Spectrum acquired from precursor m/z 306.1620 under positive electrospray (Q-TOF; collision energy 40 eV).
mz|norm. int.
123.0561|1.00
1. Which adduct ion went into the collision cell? [M+H]+
2. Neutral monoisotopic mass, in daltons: 305.1540
3. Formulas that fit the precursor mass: C13H21F2N3O3 (-1.2 ppm), C16H20FN3O2 (+2.5 ppm), C13H24ClF4N (+4.5 ppm), C11H23N5O3S (+8.4 ppm), C13H24FN3O2S (-8.5 ppm); 20 CHNOPSFCl formulas within 10 ppm
4. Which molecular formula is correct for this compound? C16H20FN3O2
5. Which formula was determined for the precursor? C16H21FN3O2+
6. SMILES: CCC(CNC(=O)c1cc(C)n(C)n1)Oc1ccccc1F
